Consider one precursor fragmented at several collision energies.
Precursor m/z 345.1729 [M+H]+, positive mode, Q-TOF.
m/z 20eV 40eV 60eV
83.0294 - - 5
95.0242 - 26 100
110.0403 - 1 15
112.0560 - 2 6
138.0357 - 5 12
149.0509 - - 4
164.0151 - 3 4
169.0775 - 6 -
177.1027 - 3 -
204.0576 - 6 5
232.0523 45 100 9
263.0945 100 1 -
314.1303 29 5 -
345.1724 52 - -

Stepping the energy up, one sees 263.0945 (C12H12FN4O2+) lose its lead to 95.0242 (C4H3N2O+).
{"fragments": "314.1303 C17H17FN3O2+, 263.0945 C12H12FN4O2+, 232.0523 C11H7FN3O2+, 138.0357 C7H5FNO+, 110.0403 C6H5FN+, 95.0242 C4H3N2O+", "formula": "C18H21FN4O2", "smiles": "n1(C2CCCCC2)cc(C(=O)Nc2ccc(F)c(C(=O)NC)c2)cn1"}
